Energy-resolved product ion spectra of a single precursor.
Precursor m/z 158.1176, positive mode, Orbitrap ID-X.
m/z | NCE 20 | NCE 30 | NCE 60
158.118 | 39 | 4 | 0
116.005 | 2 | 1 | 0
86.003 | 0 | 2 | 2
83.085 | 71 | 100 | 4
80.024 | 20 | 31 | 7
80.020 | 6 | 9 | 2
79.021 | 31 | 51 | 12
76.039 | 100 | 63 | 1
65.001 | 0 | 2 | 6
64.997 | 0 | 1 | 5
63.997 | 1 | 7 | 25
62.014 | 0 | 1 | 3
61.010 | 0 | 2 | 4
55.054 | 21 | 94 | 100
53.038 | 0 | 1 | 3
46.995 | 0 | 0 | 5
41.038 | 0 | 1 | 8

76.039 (C2H6NO2+) rules the low-energy spectrum, and 55.054 (C4H7+) rules the high-energy one.
adduct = [M+H]+
fragments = 83.085 C6H11+; 76.039 C2H6NO2+; 55.054 C4H7+
formula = C8H15NO2
smiles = O=C(O)CNC1CCCCC1
name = N-cyclohexylglycine
